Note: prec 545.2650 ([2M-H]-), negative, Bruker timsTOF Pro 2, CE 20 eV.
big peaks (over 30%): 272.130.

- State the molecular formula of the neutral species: C16H19NO3
- Peak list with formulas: 272.130 C16H18NO3-
